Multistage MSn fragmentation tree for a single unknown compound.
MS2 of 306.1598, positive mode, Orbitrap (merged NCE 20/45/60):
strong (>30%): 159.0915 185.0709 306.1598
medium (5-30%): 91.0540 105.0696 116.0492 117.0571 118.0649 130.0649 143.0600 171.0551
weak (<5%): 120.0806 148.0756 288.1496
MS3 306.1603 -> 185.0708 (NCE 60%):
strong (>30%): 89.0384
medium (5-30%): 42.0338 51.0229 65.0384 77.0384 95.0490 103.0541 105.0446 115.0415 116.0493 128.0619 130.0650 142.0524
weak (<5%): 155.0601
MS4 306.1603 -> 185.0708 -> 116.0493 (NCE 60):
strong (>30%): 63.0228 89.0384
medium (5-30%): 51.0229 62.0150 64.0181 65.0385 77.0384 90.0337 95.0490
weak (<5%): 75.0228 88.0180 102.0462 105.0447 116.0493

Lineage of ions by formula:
C19H20N3O+ -(C8H11N)-> C11H9N2O+ -(C3H3NO)-> C8H6N+
{"adduct": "[M+H]+", "formula": "C19H19N3O", "name": "N-(2,5-dimethylphenyl)-3-methyl-1-phenyl-1H-pyrazole-5-carboxamide", "smiles": "Cc1ccc(C)c(NC(=O)c2cc(C)nn2-c2ccccc2)c1"}
